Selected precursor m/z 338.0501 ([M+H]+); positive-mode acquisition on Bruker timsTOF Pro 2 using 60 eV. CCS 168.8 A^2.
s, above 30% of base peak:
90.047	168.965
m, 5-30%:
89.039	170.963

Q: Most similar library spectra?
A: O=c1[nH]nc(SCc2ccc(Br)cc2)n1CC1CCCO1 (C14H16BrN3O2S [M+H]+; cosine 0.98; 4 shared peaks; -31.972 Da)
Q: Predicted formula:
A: C14H16BrN3O2
Q: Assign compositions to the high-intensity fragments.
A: 168.965 C7H6Br+; 90.047 C7H6+; 89.039 C7H5+
Q: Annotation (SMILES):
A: Cc1noc(C)c1NC(=O)N(C)Cc1ccc(Br)cc1
